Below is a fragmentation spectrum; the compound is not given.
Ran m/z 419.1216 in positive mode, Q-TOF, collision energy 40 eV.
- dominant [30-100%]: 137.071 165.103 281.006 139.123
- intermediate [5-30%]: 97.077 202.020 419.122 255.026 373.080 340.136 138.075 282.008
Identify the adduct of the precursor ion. [M+H]+
Mass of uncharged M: 418.1133
Note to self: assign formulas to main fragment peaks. 165.103 C9H13N2O+, 139.123 C8H15N2+, 137.071 C7H9N2O+
What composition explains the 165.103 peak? C9H13N2O+
Formula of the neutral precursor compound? C19H22N4O3S2
Annotated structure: CCn1nc(C(C)C)cc1C(=O)Nc1nc(-c2ccc(S(C)(=O)=O)cc2)cs1
